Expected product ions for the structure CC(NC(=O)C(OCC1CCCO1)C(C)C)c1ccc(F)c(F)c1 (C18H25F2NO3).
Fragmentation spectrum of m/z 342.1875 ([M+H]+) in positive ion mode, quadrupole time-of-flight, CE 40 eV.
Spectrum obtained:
tall (over 30%) at m/z 141.052 [C8H7F2+], 85.065 [C5H9O+].
medium (5 to 30%) at m/z 121.045 [C8H6F+], 101.039 [C8H5+], 67.054 [C5H7+].
short (up to 5%) at m/z 115.035 [C6H5F2+], 91.054 [C7H7+].
